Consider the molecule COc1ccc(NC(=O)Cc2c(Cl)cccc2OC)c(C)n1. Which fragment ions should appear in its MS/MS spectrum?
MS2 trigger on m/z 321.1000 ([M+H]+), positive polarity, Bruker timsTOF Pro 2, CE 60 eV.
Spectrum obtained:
89.0394	132
95.0612	316
96.0692	272
105.0455	152
122.0488	223
123.0559	246
124.0639	495
125.0160	999
133.0403	161
150.0430	502
155.0266	133
165.0671	361
Collision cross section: 173.5
